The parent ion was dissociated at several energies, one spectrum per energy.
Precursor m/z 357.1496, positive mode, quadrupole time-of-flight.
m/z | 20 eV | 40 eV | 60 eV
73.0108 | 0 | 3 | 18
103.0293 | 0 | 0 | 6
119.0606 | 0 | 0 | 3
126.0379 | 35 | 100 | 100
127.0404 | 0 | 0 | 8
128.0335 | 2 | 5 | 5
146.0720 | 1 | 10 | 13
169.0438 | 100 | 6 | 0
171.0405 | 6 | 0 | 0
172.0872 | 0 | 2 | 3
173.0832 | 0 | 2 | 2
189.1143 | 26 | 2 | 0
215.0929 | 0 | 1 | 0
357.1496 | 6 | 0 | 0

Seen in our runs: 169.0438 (C7H9N2OS+) tops the low-energy scan, 126.0379 (C6H8NS+) tops the high-energy scan.
Which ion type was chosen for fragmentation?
[M+H]+
Annotated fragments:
189.1143 C10H13N4+, 169.0438 C7H9N2OS+, 146.0720 C8H8N3+, 126.0379 C6H8NS+
Molecular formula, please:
C17H20N6OS
Tentative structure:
Cc1csc(C(C)NC(=O)N2CCN(c3ccc(C#N)cn3)CC2)n1
